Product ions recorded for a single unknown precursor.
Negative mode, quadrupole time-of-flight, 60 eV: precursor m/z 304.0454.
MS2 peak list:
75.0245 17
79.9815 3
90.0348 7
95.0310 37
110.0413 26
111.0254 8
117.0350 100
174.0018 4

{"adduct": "[M-H]-", "formula": "C15H12FNO3S", "smiles": "c12ccccc1oc(CNS(=O)(=O)c1cccc(F)c1)c2"}
